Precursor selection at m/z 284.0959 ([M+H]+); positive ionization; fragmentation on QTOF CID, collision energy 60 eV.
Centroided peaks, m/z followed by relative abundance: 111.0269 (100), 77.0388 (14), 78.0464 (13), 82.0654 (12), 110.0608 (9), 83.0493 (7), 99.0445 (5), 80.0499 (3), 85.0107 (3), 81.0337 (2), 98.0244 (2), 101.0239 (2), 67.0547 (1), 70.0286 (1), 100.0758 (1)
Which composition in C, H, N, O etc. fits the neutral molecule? C13H17NO4S. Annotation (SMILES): Cc1ccc(CC(=O)N2CCC(O)(C(=O)O)CC2)s1. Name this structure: 4-hydroxy-1-[2-(5-methylthiophen-2-yl)acetyl]piperidine-4-carboxylic acid.
